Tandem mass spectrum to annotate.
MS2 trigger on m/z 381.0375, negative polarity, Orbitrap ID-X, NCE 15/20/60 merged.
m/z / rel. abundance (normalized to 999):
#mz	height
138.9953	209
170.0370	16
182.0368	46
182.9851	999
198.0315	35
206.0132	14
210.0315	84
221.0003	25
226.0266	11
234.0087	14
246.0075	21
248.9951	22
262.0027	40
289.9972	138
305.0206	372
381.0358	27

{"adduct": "[M-H]-", "formula": "C17H15ClO8", "np_class": "Polyketides; Diphenyl ethers (DPEs)", "smiles": "COC(=O)c1cc(O)cc(OC)c1Oc1cc(C)c(Cl)c(O)c1C(=O)O", "name": "Isodihydromaldoxin", "reported_from": "Aspergillus flavipes"}
